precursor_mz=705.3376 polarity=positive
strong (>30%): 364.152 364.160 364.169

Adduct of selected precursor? [2M+Na]+
Mass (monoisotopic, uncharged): 341.1739
Formula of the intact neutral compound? C19H23N3O3
Instrument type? Bruker timsTOF Pro 2
Which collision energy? 20 eV
CCS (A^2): 270.5
